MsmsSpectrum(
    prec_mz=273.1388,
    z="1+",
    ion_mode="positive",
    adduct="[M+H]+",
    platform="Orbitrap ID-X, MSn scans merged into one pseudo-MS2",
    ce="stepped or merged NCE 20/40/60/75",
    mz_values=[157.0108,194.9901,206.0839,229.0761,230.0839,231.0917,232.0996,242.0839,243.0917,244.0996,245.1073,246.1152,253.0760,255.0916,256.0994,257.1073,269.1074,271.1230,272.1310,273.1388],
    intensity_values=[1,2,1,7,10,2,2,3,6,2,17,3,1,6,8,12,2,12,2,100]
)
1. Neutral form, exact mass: 272.1313
2. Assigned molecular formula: C19H16N2
3. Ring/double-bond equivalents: 13
4. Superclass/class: Indoles and derivatives
5. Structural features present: benzene ring; pyridine; indole
6. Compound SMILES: c1ccc2c3ccn4cc5c(cc4c-3nc2c1)CCCC5
7. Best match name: Sempervirene
8. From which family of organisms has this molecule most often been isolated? Gelsemiaceae
